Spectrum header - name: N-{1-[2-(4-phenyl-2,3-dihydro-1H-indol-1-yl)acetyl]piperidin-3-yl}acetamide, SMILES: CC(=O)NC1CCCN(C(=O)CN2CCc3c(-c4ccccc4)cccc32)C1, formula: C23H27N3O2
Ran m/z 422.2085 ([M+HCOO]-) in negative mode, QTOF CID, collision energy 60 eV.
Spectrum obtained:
{84.044, 49}, {139.089, 230}, {141.104, 1000}, {234.090, 66}
